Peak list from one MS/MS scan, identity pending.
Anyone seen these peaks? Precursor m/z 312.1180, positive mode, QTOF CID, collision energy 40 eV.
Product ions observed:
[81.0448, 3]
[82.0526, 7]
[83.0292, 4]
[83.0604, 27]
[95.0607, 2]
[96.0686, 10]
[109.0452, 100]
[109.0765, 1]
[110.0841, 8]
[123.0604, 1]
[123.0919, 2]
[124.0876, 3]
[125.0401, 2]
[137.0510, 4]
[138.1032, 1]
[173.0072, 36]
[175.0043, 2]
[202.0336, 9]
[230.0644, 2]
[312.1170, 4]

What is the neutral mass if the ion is [M+H]+? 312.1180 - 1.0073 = 311.1107 Da.
Formula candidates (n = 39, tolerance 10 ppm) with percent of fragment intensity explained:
C12H12F3N7 +0.3 ppm, 99%
C14H18FN3O2S +1.1 ppm, 99%
C11H19F2N3O3S -2.6 ppm, 98%
C9H19ClFN7S +3.9 ppm, 97%
C11H16F3N3O4 +4.6 ppm, 81%
NOTE: C14H18FN3O2S and C12H12F3N7 tie on coverage -> reporting C14H18FN3O2S (+1.1 ppm, RDBE 7)
Reading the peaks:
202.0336 C8H9FNO2S+, loss of C6H10N2
173.0072 C7H6FO2S+, loss of C7H13N3
110.0841 C6H10N2+, loss of C8H9FNO2S
109.0452 C7H6F+, loss of C7H13N3O2S; fluorobenzyl
96.0686 C5H8N2+, loss of C9H11FNO2S
83.0604 C4H7N2+, loss of C10H12FNO2S
82.0526 C4H6N2+, loss of C10H13FNO2S
For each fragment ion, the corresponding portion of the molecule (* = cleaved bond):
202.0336 *CNS(=O)(=O)c1cc(F)ccc1C
173.0072 *S(=O)(=O)c1cc(F)ccc1C
110.0841 *CCn1ccnc1C
109.0452 *c1cc(F)ccc1C
Confirmed: Cc1ccc(F)cc1S(=O)(=O)NCCCn1ccnc1C (C14H18FN3O2S).
